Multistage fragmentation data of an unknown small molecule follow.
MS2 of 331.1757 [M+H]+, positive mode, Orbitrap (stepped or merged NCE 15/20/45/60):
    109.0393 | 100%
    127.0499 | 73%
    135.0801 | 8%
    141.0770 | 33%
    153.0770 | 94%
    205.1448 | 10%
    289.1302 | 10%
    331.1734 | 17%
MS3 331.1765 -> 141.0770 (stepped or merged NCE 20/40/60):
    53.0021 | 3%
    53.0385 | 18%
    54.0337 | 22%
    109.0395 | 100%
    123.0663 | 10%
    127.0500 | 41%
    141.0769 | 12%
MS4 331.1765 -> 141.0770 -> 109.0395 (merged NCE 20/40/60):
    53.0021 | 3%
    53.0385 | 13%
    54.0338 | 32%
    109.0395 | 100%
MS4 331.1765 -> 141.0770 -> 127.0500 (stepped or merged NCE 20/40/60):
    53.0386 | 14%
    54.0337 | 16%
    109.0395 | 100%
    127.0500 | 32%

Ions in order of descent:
C17H23N4O3+ -(C12H14O2)-> C5H9N4O+ -(H4N2)-> C5H5N2O+
Anyone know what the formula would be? C17H22N4O3. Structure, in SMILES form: Cc1ccc(C(C)C)c(OCC(=O)NNC(=O)c2cc(C)[nH]n2)c1. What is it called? N'-[(2-isopropyl-5-methylphenoxy)acetyl]-3-methyl-1H-pyrazole-5-carbohydrazide.
